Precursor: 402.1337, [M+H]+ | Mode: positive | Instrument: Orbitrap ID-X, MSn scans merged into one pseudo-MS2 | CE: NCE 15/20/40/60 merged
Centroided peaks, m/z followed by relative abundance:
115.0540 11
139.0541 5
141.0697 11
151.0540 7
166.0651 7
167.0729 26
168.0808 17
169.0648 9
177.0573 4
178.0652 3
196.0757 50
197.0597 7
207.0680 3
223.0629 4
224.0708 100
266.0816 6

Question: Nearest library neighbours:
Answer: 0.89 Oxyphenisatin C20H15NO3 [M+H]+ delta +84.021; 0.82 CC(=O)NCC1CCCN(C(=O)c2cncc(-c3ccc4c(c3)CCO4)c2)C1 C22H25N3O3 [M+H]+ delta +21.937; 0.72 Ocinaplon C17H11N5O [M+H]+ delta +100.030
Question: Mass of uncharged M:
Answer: 401.1263
Question: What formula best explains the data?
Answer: C24H19NO5
Question: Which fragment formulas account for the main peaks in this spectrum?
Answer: 266.0816 C16H12NO3+, 224.0708 C14H10NO2+, 196.0757 C13H10NO+
Question: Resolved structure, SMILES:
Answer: CC(=O)Oc1ccc(C2(c3ccc(OC(C)=O)cc3)C(=O)Nc3ccccc32)cc1
Question: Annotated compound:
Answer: Oxyphenisatin acetate
